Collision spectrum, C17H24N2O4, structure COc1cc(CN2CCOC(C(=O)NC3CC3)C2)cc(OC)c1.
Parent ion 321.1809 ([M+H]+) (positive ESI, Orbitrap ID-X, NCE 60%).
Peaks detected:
77.038: 24 (C6H5+)
91.054: 219 (C7H7+)
93.070: 27 (C7H9+)
95.049: 88 (C6H7O+)
105.044: 31 (C6H5N2+)
108.057: 42 (C7H8O+)
121.065: 165 (C8H9O+)
151.075: 999 (C9H11O2+)
